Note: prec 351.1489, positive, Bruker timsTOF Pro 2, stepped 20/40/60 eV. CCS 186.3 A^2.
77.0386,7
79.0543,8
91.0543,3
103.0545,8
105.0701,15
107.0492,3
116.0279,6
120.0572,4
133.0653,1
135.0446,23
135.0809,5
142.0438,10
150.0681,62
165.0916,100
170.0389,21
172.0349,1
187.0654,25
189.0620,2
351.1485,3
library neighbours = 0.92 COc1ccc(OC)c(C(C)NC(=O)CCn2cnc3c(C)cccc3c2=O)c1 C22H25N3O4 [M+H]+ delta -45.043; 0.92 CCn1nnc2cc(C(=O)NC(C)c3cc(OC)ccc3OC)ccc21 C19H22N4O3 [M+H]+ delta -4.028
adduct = [M+H]+
neutral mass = 350.1413
formula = C16H22N4O3S
precursor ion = C16H23N4O3S+
diagnostic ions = 77.0386 = phenyl
smiles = COc1ccc(OC)c(C(C)NC(=O)C(C)Sc2nncn2C)c1
